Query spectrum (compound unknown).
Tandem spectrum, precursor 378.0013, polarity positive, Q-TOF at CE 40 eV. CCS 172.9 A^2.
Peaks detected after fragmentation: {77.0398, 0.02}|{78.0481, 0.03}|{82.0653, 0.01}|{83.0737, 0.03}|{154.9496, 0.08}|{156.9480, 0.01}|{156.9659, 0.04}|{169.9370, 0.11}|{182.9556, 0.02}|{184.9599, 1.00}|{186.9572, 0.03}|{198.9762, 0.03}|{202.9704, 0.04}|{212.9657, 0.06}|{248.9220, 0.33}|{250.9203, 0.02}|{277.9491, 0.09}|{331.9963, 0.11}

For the [M+H]+ case the neutral comes to 378.0013 - 1.0073 = 376.9940 Da.
Elemental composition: C13H16BrNO5S, +2.0 ppm, RDBE 6.
Annotated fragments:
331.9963 C12H15BrNO3S+, loss of formic acid (or H2O + CO) (CH2O2)
277.9491 C8H9BrNO3S+, loss of C5H8O2
248.9220 C7H6BrO3S+, loss of C6H11NO2
184.9599 C7H6BrO+, loss of C6H11NO4S
169.9370 C6H3BrO+, loss of C7H14NO4S
Bond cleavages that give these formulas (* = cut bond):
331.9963 *C1CCCN(S(=O)(=O)c2cc(Br)cc(OC)c2)C1
248.9220 *S(=O)(=O)c1cc(Br)cc(OC)c1
184.9599 *c1cc(Br)cc(OC)c1
169.9370 *Oc1cc(*)cc(Br)c1
Compound: COc1cc(Br)cc(S(=O)(=O)N2CCCC(C(=O)O)C2)c1; Formula: C13H16BrNO5S
